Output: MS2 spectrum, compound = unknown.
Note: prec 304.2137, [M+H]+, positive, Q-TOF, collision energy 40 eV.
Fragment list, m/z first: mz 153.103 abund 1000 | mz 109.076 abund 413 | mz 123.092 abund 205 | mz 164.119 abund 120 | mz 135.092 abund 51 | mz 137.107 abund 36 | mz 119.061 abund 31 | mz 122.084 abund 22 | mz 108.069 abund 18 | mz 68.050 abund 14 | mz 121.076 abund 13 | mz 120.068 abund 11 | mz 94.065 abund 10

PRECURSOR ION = C16H26N5O+
FRAGMENTS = 164.119 C9H14N3+, 153.103 C8H13N2O+, 135.092 C8H11N2+, 123.092 C7H11N2+, 109.076 C6H9N2+
FORMULA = C16H25N5O
GROUPS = alcohol, secondary amine, aniline nitrogen, pyridine, pyrazole
SMILES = Cc1nn(CCO)c(C)c1CNCc1ccnc(N(C)C)c1
